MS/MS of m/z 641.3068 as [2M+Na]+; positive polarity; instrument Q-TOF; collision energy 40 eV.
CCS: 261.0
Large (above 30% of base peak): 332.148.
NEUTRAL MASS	309.1590
FORMULA	C17H19N5O
